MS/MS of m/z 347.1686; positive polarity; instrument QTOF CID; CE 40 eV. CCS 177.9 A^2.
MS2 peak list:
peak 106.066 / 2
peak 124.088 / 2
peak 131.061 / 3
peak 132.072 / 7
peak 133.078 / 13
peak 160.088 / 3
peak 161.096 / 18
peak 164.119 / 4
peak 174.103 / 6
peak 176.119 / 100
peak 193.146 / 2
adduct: [M+H]+
formula: C18H20F2N4O
smiles: CN(C)c1ccc(C2CCCN2C(=O)Cc2cccc(F)c2F)nn1
